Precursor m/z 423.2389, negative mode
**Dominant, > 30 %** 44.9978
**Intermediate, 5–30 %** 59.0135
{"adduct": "[M+HCOO]-", "formula": "C22H34O5", "fragments": "59.0135 C2H3O2-, 44.9978 CHO2-", "diagnostic_ions": "59.0135 = acetate or sugar cross-ring ion", "class": "Prenol lipids / Terpene lactones", "np_class": "Terpenoids > Diterpenoids", "groups": "ester, lactone, alcohol", "smiles": "CC(=O)OC1CC(C)C(O)(CCC2=CC(=O)OC2)C2(C)CCCC(C)(C)C12", "name": "vitexilactone", "reported_from": "Vitex rotundifolia, Vitex agnus-castus, Vitex trifolia and 1 more", "instrument": "Orbitrap ID-X", "collision_energy": "NCE 60%"}
